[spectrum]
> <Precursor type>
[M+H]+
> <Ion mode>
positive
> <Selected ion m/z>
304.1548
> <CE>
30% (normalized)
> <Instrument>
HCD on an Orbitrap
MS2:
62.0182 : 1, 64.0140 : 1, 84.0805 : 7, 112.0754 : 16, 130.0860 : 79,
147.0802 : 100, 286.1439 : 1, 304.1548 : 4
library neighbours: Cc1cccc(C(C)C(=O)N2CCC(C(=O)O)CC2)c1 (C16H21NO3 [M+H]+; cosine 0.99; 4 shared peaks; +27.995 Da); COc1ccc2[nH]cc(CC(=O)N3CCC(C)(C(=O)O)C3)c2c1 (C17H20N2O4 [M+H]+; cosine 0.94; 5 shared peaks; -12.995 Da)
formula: C17H21NO4
fragments: 147.0802 C10H11O+, 130.0860 C6H12NO2+, 112.0754 C6H10NO+, 84.0805 C5H10N+
diagnostic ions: 84.0805 = tetrahydropyridinium (piperidine type)
groups: carboxylic acid, amide, phenol, benzene ring, piperidine
smiles: O=C(O)C1CCCN(C(=O)C2CCCc3c(O)cccc32)C1
